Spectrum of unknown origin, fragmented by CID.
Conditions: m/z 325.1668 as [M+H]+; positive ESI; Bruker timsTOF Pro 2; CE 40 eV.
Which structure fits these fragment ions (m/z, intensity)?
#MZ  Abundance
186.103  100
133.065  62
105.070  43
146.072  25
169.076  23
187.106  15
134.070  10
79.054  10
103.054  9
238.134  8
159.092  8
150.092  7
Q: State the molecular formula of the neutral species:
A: C18H20N4O2
Q: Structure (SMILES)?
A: CC(=O)NCc1ccc(C2CCCN2c2nc(C)ccc2C#N)o1
